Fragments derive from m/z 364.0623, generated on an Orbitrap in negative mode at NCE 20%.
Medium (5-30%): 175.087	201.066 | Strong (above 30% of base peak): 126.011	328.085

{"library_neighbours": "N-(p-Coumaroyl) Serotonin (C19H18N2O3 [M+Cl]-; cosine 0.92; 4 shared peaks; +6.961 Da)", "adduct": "[M+Cl]-", "neutral_mass": "329.0931", "formula": "C17H16ClN3O2", "fragments": "328.085 C17H15ClN3O2-, 175.087 C10H11N2O-", "rdbe": "11", "smiles": "N(C(=O)Nc1ccc(N2CCCC2=O)cc1)c1ccc(Cl)cc1"}
